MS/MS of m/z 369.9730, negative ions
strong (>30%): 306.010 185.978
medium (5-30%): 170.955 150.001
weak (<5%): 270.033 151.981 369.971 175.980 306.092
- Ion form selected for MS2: [M-H]-
- MONOISOTOPIC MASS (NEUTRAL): 370.9801
- What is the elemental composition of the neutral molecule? C13H10ClN3O4S2
- Structural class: Carboxylic acids and derivatives / Amino acids, peptides, and analogues
- Molecular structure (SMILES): CN1C(C(=O)Nc2ccccn2)=C(O)c2sc(Cl)cc2S1(=O)=O
- Proper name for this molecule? Lornoxicam
- Instrument: Orbitrap ID-X
- Collision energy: 20% (normalized)
